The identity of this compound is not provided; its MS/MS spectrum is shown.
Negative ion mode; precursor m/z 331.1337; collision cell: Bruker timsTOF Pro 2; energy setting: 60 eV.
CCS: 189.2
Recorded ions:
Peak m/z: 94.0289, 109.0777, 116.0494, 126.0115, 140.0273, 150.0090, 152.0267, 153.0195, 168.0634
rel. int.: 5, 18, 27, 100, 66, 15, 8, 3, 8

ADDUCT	[M-H]-
NEUTRAL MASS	332.1404
PRECURSOR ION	C17H20ClN4O-
FORMULA	C17H21ClN4O
NAME	N-[1-(4-chlorophenyl)pyrrolidin-3-yl]-3-ethyl-1-methyl-1H-pyrazole-5-carboxamide
SMILES	CCc1cc(C(=O)NC2CCN(c3ccc(Cl)cc3)C2)n(C)n1
